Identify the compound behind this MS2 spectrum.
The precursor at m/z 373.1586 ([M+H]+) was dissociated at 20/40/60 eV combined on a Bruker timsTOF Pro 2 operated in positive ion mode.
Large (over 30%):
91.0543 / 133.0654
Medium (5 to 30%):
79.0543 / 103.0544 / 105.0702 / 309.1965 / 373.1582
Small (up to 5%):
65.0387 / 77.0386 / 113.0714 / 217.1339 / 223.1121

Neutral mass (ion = [M+H]+): 373.1586 - 1.0073 = 372.1513 Da.
Q: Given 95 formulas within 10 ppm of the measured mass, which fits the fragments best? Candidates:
C18H18F2N6O +0.8 ppm, 96%
C20H24N2O3S +1.5 ppm, 100%
C17H25FN2O4S -1.6 ppm, 99%
C15H19F3N6O2 -2.2 ppm, 96%
On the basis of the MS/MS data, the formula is C20H24N2O3S (+1.5 ppm; 10 rings and double bonds).
Here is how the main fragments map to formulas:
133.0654 C9H9O+, loss of C11H16N2O2S
105.0702 C8H9+, loss of C12H16N2O3S
103.0544 C8H7+, loss of C12H18N2O3S
91.0543 C7H7+, loss of C13H18N2O3S; benzyl/tropylium
79.0543 C6H7+, loss of C14H18N2O3S
Structural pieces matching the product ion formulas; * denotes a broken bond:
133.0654 *C(=O)c1ccc(CC)cc1
105.0702 *c1ccc(CC)cc1
103.0544 *c1ccc(CC)cc1
91.0543 *Cc1ccccc1
The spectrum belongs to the C20H24N2O3S compound CCc1ccc(C(=O)N2CCN(S(=O)(=O)Cc3ccccc3)CC2)cc1.
